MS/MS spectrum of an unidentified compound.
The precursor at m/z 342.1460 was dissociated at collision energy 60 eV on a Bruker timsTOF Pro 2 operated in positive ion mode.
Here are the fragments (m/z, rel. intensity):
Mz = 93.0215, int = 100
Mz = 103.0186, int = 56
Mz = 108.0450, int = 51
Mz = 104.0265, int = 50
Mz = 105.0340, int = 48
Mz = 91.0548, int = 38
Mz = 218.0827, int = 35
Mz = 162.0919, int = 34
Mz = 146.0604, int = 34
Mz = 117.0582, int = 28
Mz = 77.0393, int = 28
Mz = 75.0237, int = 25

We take [M+H]+, so the intact neutral weighs 342.1460 - 1.0073 = 341.1387 Da.
There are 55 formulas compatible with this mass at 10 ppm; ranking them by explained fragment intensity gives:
C15H20FN3O5 +0.1 ppm, 100%
C11H19N9O2S +1.4 ppm, 100%
C16H24NO5P -1.4 ppm, 100%
C18H19N3O4 +3.4 ppm, 100%
Candidate C18H19N3O4 preferred (+3.4 ppm, RDBE 11); candidates such as C15H20FN3O5 achieve the same coverage only with more heteroatom kinds.
How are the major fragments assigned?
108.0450 C6H6NO+, loss of C12H14N2O3
105.0340 C7H5O+, loss of C11H15N3O3; benzoyl
103.0186 C7H3O+, loss of C11H17N3O3
93.0215 C5H3NO+, loss of C13H17N2O3
91.0548 C7H7+, loss of C11H13N3O4
For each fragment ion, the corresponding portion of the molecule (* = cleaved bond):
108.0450 *c1cccc(OC)n1
93.0215 *Oc1cccc(*)n1
The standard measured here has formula C18H19N3O4 and structure COc1cccc(NC(=O)c2ccc(C(=O)N3CCOCC3)cc2)n1.
